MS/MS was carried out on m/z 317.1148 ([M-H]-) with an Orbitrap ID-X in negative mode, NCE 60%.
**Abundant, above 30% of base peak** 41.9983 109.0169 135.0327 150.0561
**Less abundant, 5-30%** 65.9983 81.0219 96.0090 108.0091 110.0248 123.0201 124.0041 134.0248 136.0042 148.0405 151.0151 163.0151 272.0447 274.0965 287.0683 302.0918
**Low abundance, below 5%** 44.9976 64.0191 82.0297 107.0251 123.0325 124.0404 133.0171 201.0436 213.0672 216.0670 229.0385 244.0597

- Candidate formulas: C7H20F2N8S2 (+0.1 ppm), C16H18N2O5 (+1.6 ppm), C19H23ClS (+3.7 ppm), C11H19ClN6O3 (+4.3 ppm), C14H23FN2OS2 (-4.7 ppm); 30 CHNOPSFCl formulas within 5 ppm
- Formula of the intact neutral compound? C16H18N2O5
- Any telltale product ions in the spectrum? 41.9983 = cyanate
- Enter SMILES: COc1ccc(CNC(=O)c2cc(=O)c(OC)c[nH]2)cc1OC
